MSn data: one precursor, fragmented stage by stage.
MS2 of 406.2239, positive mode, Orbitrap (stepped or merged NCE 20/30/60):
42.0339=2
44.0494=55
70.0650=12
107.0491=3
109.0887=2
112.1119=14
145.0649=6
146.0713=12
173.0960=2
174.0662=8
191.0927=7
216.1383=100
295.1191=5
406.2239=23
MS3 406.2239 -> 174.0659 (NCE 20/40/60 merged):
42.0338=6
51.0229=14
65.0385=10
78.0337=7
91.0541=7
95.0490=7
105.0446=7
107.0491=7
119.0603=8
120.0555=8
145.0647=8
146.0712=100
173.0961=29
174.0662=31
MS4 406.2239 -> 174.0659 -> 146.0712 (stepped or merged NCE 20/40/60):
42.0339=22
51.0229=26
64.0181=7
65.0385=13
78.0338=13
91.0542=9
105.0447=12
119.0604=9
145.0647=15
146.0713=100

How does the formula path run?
C23H28N5O2+ -(C14H20N2O)-> C9H8N3O+ -(CO)-> C8H8N3+
Adduct	[M+H]+
Formula	C23H27N5O2
Smiles	Cc1cc(C(=O)NC2CC3(CCN(C)CC3)Oc3ccccc32)c2c(C)[nH]nc2n1
